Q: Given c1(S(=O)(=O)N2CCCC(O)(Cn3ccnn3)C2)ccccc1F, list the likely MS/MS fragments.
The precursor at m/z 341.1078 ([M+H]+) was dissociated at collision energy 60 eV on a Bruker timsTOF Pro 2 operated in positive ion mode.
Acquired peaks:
{70.041, 4.3} C2H4N3+
{74.016, 5.4}
{75.024, 15.2}
{80.051, 4.0}
{83.030, 2.8}
{94.066, 11.7} C6H8N+
{95.030, 100.0} C6H4F+
{96.082, 2.7} C6H10N+
{111.025, 8.9}
{123.036, 9.6}
{142.998, 3.5} C6H4FOS+
{158.993, 5.7} C6H4FO2S+
